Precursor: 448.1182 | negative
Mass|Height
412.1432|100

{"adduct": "[M+Cl]-", "formula": "C23H19N5O3", "fragments": "412.1432 C23H18N5O3-", "neutral_losses": "ClH (hydrogen chloride) to 412.1432", "smiles": "COC(=O)Nc1ccc(NC(=O)c2cn(-c3ccccc3)nc2-c2cccnc2)cc1", "instrument": "Orbitrap ID-X", "collision_energy": "20% (normalized)"}
